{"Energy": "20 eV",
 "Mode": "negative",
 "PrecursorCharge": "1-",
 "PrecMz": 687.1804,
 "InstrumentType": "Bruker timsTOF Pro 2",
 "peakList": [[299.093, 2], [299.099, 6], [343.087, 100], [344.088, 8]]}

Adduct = [2M-H]-
Neutral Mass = 344.0943
Formula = C16H16N4O3S
Fragments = 343.087 C16H15N4O3S-
